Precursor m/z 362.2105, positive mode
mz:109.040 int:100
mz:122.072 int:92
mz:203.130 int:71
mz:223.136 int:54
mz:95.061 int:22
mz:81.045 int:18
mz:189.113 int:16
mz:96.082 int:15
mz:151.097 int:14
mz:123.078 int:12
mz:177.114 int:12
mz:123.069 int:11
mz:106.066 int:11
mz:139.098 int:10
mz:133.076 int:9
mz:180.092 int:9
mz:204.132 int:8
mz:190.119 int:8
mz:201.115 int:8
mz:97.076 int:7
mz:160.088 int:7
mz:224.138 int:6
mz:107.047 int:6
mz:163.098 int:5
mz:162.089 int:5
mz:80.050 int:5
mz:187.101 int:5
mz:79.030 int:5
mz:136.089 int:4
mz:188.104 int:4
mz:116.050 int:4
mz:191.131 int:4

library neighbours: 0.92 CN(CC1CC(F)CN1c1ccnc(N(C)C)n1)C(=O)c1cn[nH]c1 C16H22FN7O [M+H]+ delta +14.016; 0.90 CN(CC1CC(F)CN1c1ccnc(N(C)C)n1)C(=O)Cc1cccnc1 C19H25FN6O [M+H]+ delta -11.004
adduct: [M+H]+
candidate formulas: C17H24FN7O (+1.6 ppm), C16H28F5NO2 (-2.2 ppm), C16H29ClFN5O (-3.4 ppm), C22H26F3N (+4.1 ppm), C14H30F3N3O2S (+5.9 ppm); 35 CHNOPSFCl formulas within 10 ppm
formula: C17H24FN7O
fragments: 223.136 C11H16FN4+, 189.113 C10H13N4+, 151.097 C7H11N4+, 109.040 C5H5N2O+, 96.082 C6H10N+
smiles: Cc1nc(C(=O)N(C)CC2CC(F)CN2c2ccnc(N(C)C)n2)c[nH]1
instrument: Bruker timsTOF Pro 2
collision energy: 60 eV
ccs: 190.2
